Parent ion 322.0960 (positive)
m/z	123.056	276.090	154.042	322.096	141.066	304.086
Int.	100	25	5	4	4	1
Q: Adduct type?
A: [M+H]+
Q: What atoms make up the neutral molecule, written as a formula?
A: C15H16ClN3O3
Q: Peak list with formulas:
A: 276.090 C14H15ClN3O+, 154.042 C8H9ClN+, 123.056 C6H7N2O+
Q: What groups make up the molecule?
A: carboxylic acid, amide, benzene ring, pyrazole, aryl chloride
Q: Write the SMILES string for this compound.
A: Cc1cc(C(=O)NC(Cc2cccc(Cl)c2)C(=O)O)nn1C
Q: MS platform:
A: Bruker timsTOF Pro 2
Q: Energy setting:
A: 20 eV
Q: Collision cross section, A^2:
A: 170.9
